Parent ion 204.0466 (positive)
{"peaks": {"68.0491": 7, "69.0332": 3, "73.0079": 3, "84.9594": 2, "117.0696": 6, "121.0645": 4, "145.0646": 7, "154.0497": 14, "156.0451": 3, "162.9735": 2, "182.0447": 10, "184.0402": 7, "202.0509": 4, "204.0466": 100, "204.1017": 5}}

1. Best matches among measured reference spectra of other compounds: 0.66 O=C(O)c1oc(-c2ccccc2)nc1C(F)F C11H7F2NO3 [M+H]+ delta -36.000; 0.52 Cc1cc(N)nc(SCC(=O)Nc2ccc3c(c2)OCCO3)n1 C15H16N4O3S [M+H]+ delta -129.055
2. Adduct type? [M+H]+
3. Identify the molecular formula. C8H7F2NO3
4. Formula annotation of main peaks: 184.0402 C8H7FNO3+, 154.0497 C7H8NO3+
5. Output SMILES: FC(F)c1nc(C2CC2)oc1C(=O)O
6. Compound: 2-cyclopropyl-4-(difluoromethyl)-1,3-oxazole-5-carboxylic acid
7. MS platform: Orbitrap ID-X
8. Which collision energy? NCE 20%
